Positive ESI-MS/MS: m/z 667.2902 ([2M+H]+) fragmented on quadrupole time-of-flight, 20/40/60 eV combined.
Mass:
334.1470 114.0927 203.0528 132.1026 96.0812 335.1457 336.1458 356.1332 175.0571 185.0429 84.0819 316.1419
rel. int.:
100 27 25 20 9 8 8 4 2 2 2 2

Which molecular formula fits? C18H23NO3S
Key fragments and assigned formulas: 334.1470 C18H24NO3S+; 203.0528 C12H11OS+; 114.0927 C6H12NO+
Q: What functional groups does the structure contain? amide, alcohol, benzene ring, piperidine, thiophene
Predicted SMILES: C(CC(=O)N1CCCC(O)(CO)C1)Cc1csc2ccccc12
